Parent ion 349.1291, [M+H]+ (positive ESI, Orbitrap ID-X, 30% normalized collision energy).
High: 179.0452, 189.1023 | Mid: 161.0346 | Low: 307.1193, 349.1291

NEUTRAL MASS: 348.1222
FORMULA: C19H16N4O3
FRAGMENTS: 189.1023 C11H13N2O+; 161.0346 C8H5N2O2+
SMILES: c1ccc(-c2cc(C(=O)Nc3cccc(-c4nc(C)c(C)o4)c3)n[nH]2)o1
